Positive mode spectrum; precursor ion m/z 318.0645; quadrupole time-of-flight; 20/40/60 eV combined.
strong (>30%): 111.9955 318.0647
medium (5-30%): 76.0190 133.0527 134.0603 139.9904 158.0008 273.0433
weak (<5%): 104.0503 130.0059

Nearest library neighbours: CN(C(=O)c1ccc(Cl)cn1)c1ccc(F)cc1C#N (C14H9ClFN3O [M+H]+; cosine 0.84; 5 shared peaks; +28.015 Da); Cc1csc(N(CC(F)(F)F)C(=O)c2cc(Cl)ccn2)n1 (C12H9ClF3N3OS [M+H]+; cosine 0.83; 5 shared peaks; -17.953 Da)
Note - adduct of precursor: [M+H]+
Molecular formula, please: C15H12ClN3O3
Molecular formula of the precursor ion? C15H13ClN3O3+
Which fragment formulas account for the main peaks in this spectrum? 273.0433 C14H10ClN2O2+, 139.9904 C6H3ClNO+, 134.0603 C8H8NO+, 111.9955 C5H3ClN+, 104.0503 C7H6N+, 76.0190 C5H2N+
What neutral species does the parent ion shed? CH3NO (formamide (or NH3 + CO)) to 273.0433
Predicted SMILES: c12ccccc1OC(C(N)=O)CN2C(=O)c1cc(Cl)ccn1
